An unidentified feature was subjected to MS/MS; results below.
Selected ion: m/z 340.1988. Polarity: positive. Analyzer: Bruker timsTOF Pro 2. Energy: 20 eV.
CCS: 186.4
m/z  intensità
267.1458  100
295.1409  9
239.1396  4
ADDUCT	[M+H]+
FORMULA	C15H25N5O4
SMILES	CCNC(=O)C(NC(=O)c1cn(C2COCC2OC)nn1)C(C)C
